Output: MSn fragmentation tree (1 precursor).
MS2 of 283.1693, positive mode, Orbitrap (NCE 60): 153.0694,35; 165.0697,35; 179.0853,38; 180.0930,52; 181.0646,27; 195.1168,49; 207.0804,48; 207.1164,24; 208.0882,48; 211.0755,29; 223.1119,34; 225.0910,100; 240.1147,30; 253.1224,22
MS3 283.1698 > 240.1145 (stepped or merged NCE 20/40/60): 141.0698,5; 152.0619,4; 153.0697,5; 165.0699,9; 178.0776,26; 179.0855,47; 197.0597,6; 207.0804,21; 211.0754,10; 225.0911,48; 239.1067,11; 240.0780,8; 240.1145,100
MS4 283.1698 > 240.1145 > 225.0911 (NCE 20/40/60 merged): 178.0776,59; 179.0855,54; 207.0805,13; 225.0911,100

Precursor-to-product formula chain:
C19H23O2+ -(C3H7)-> C16H16O2+ -(CH3)-> C15H13O2+
State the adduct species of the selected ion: [M+H]+
Top-ranked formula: C19H22O2
Inferred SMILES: c1cc2c(c3c1C(C)(C)CCC3)C(=O)C(=O)C(C(C)C)=C2
Name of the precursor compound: Miltirone
What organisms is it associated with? Salvia miltiorrhiza, Salvia prionitis, Salvia officinalis, Salvia rosmarinus
